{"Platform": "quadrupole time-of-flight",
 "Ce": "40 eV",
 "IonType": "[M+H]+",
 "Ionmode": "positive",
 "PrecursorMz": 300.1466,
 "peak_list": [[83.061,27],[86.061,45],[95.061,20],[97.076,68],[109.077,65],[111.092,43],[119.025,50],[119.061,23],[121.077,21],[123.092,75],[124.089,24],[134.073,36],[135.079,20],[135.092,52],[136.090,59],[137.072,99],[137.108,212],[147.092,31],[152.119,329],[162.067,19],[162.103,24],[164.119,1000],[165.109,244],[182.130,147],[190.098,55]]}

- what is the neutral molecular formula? C15H17N5O2
- Please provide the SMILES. c1(C#N)c[nH]c(C(=O)NC2CCOC2c2nccn2CC)c1
